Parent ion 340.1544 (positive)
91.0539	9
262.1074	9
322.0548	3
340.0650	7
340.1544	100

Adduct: [M+H]+
Neutral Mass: 339.1471
Formula: C20H21NO4
Fragments: 262.1074 C14H16NO4+; 91.0539 C7H7+
Diagnostic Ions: 91.0539 = benzyl/tropylium
Groups: ester, lactam, benzene ring
Smiles: CCOC(=O)COc1cccc2c1CCN(Cc1ccccc1)C2=O
Instrument: Orbitrap ID-X
Collision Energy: NCE 20
